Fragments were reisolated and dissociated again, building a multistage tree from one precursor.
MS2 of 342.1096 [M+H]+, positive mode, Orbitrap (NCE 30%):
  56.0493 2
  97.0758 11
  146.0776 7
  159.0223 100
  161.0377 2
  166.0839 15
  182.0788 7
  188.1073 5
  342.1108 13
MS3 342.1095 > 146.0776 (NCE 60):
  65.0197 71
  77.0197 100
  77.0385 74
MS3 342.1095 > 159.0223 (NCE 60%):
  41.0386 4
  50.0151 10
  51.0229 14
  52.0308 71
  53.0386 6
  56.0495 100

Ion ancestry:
C12H19F3N3O3S+ -(C5H9FN2O3S)-> C7H10F2N+
C12H19F3N3O3S+ -(C7H12F3NO)-> C5H7N2O2S+
formula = C12H18F3N3O3S
smiles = Cc1c(S(=O)(=O)N2CCCC(O)(C(F)(F)F)CC2)cnn1C
